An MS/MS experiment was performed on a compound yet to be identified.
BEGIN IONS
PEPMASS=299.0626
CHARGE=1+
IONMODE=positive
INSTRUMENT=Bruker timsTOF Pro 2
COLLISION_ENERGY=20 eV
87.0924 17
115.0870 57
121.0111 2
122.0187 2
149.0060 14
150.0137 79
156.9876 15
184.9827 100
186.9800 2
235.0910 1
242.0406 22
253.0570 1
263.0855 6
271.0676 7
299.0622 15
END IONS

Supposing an [M+H]+ ion, M works out to 299.0626 - 1.0073 = 298.0553 Da.
formula_candidates=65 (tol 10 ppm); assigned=C13H15ClN2O2S; error=+3.5 ppm; rdbe=7
How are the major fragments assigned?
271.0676 C12H16ClN2OS+, loss of carbon monoxide (CO)
242.0406 C11H13ClNOS+, loss of C2H3NO
184.9827 C8H6ClOS+, loss of C5H10N2O
156.9876 C7H6ClS+, loss of C6H10N2O2
149.0060 C8H5OS+, loss of C5H11ClN2O
115.0870 C5H11N2O+, loss of C8H5ClOS
87.0924 C4H11N2+, loss of C9H5ClO2S
Record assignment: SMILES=Clc1ccc(C2CC2C(=O)N2CCCNC(=O)C2)s1; formula=C13H15ClN2O2S
